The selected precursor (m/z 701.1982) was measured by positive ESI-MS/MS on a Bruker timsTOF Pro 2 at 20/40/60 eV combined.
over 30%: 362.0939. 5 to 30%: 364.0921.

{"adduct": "[2M+Na]+", "formula": "C18H17N3O2S"}
